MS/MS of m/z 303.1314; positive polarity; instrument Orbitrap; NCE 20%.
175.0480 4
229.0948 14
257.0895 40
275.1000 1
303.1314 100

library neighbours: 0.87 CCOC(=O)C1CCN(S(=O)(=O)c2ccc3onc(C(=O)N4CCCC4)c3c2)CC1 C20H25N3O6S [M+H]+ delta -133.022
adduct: [M+H]+
formula: C14H17F3N2O2
smiles: C1CC(C(=O)OCC)CCN1c1ccc(C(F)(F)F)cn1
